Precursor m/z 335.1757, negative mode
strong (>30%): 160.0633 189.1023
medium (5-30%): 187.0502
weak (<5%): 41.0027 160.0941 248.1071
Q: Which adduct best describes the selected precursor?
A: [M-H]-
Q: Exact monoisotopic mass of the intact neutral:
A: 336.1838
Q: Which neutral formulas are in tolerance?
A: C18H28ClF3 (-0.6 ppm), C21H24N2O2 (-2.4 ppm), C12H26FN6O2P (-2.7 ppm), C8H23F3N8O3 (-4.6 ppm); 16 CHNOPSFCl formulas within 5 ppm
Q: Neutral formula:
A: C21H24N2O2
Q: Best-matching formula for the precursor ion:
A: C21H23N2O2-
Q: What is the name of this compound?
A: N-(1-ethyl-2-oxo-1,2,3,4-tetrahydroquinolin-6-yl)-4-phenylbutanamide
Q: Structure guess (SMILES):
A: CCN1C(=O)CCc2cc(NC(=O)CCCc3ccccc3)ccc21
Q: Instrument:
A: Orbitrap ID-X
Q: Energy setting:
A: NCE 60
